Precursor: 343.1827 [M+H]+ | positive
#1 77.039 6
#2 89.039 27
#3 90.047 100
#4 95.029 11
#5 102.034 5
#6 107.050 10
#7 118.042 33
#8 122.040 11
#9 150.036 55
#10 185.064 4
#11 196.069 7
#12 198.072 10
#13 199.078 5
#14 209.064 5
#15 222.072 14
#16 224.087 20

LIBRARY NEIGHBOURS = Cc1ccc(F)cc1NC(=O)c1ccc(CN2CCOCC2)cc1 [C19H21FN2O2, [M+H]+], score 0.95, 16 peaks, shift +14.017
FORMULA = C20H23FN2O2
DIAGNOSTIC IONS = 77.039 = phenyl
SMILES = c1(F)ccc(C)c(NC(=O)c2ccc(CN3CCOC(C)C3)cc2)c1
INSTRUMENT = Bruker timsTOF Pro 2
COLLISION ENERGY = 60 eV
CCS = 191.3
